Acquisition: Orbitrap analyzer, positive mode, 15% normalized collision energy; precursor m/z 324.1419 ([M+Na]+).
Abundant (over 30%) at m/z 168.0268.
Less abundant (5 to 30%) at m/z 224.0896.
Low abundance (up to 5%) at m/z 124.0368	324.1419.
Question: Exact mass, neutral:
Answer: 301.1525
Question: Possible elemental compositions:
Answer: C14H23NO6 (+0.5 ppm), C12H23ClF3N3 (-1.9 ppm), C9H24ClN5O4 (+3.3 ppm), C8H24N5O5P (+3.9 ppm); 14 CHNOPSFCl formulas within 5 ppm
Question: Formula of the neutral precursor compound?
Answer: C14H23NO6
Question: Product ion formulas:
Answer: 224.0896 C9H15NNaO4+, 168.0268 C5H7NNaO4+
Question: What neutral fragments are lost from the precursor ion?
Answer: C5H8O2 (a Boc group, as isobutene + CO2) to 224.0896
Question: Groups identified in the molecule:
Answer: ester, imide, methoxy, carbamate
Question: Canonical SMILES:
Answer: C=C(C(=O)OC)N(C(=O)OC(C)(C)C)C(=O)OC(C)(C)C
